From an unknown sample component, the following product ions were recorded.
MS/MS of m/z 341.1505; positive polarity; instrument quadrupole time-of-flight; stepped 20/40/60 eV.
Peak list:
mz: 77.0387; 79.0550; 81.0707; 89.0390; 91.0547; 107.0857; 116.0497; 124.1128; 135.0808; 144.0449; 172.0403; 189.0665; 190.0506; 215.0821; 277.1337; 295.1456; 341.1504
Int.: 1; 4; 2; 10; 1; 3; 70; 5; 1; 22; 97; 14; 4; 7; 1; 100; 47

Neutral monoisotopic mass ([M+H]+): 341.1505 - 1.0073 = 340.1432 Da
Within 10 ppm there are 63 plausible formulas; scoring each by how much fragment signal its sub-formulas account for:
C12H20N8O2S +0.7 ppm, 100%
C19H20N2O4 +2.7 ppm, 100%
C13H21N6O3P +5.7 ppm, 100%
Candidate C19H20N2O4 preferred (+2.7 ppm, RDBE 11); candidates such as C12H20N8O2S achieve the same coverage only with more heteroatom kinds.
Interpreting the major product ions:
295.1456 C18H19N2O2+, loss of formic acid (or H2O + CO) (CH2O2)
215.0821 C12H11N2O2+, loss of C7H10O2
189.0665 C10H9N2O2+, loss of C9H12O2
172.0403 C10H6NO2+, loss of C9H15NO2
144.0449 C9H6NO+, loss of C10H15NO3
124.1128 C8H14N+, loss of C11H7NO4
116.0497 C8H6N+, loss of C11H15NO4
Which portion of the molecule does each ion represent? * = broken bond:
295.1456 *C1CC2CCCCC2N1C(=O)c1coc(-c2ccccc2)n1
215.0821 *c1nc(C(=O)N2C(*)CC3CCCCC32)co1
189.0665 *N(*)C(=O)c1coc(-c2ccccc2)n1
172.0403 *C(=O)c1coc(-c2ccccc2)n1
It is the C19H20N2O4 compound drawn as O=C(O)C1CC2CCCCC2N1C(=O)c1coc(-c2ccccc2)n1.
